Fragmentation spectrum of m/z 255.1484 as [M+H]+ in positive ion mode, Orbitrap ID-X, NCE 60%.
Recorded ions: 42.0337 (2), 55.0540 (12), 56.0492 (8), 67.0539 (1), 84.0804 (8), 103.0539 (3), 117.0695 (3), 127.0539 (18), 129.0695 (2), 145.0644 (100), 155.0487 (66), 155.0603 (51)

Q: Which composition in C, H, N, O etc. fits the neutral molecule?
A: C16H18N2O
Q: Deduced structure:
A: O=C(NC1CCNCC1)c1ccc2ccccc2c1
